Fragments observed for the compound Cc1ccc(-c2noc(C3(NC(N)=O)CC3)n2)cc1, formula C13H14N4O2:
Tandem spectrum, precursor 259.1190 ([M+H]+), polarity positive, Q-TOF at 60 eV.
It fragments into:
82.030 43
91.056 100
99.055 29
116.049 28
131.060 29
Ion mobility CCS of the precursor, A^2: 159.7
